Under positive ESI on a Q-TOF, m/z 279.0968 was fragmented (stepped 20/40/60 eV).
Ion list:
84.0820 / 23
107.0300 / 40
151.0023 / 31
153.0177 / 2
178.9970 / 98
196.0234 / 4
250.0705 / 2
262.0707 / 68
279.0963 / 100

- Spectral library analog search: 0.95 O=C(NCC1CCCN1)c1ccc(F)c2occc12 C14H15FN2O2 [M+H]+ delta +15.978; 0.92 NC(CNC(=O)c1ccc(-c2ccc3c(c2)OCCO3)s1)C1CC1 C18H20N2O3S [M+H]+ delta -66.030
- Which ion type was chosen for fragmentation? [M+H]+
- Neutral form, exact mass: 278.0889
- Formula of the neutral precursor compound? C14H15FN2OS
- Structure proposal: NCC1CCCN1C(=O)c1cc2cc(F)ccc2s1
